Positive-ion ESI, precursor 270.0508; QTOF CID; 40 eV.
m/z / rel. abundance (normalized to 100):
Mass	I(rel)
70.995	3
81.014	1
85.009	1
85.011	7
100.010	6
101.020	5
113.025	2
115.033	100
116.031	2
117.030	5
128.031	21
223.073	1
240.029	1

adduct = [M+H]+
formula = C11H9F2N3OS
smiles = CCc1nnsc1C(=O)Nc1ccc(F)c(F)c1
